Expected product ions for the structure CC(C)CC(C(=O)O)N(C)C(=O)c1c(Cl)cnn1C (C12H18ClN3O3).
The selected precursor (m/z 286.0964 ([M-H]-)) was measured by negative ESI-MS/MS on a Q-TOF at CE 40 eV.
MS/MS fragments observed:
"Product m/z","RA"
"72.973","28"
"87.996","100"
"100.992","28"
"115.006","64"
"134.035","7"
"135.042","4"
CCS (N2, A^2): 162.4
